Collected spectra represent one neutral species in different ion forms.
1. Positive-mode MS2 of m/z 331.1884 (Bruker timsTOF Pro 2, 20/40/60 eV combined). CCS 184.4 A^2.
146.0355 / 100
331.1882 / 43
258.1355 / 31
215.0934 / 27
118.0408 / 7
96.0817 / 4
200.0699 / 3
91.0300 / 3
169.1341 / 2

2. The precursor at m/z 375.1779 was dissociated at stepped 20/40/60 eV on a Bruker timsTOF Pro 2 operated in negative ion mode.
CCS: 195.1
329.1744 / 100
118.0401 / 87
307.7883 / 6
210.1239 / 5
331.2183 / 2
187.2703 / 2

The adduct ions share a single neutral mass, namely 330.1811 from 331.1884 as [M+H]+; 330.1797 from 375.1779 as [M+HCOO]-.
1. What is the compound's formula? C16H22N6O2
2. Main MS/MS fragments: from the [M+HCOO]- precursor, 329.1744 C16H21N6O2-, 210.1239 C10H16N3O2-, 118.0401 C6H4N3-
3. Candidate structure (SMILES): CN(C)C(=O)CN1CCC(NC(=O)c2cnn3ccncc23)CC1
